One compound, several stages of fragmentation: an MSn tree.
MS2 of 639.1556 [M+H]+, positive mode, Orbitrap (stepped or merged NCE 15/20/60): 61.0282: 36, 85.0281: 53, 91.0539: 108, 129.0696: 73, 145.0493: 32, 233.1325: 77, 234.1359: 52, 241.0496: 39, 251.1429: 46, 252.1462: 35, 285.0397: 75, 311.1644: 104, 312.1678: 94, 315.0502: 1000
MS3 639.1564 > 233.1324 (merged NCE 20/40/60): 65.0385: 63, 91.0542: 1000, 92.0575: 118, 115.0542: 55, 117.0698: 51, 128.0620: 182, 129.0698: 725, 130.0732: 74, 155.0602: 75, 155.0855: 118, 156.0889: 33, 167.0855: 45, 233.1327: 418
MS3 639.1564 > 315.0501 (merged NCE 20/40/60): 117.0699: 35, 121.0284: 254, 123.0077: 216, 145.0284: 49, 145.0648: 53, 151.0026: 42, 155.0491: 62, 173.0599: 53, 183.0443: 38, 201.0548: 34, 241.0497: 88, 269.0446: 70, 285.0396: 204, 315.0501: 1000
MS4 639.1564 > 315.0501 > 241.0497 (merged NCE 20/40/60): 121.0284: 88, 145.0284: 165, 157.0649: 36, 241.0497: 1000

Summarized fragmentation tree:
C28H31O17+ -(C12H20O10)-> C16H11O7+ -(C2H2O3)-> C14H9O4+
formula	C28H30O17
smiles	O1COc2cc3oc(-c4ccc(O)cc4)c(OC4OC(CO)C(O)C(O)C4OC4OC(CO)C(O)C(O)C4O)c(=O)c3c(O)c21
